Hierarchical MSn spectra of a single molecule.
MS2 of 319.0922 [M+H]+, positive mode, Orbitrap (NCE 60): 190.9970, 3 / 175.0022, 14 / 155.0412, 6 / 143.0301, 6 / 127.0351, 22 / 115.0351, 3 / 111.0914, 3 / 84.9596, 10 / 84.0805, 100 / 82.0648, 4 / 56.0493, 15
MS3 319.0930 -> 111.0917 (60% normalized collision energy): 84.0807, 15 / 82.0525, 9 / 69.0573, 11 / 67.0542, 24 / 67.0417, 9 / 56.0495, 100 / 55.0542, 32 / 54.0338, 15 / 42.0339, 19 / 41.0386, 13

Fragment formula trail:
C13H17F2N2O3S+ -(C7H6F2O3S)-> C6H11N2+
Question: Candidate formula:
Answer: C13H16F2N2O3S
Question: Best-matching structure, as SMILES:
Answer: Fc1cc(C)c(F)cc1S(=O)(=O)NC1CCCCNC1=O
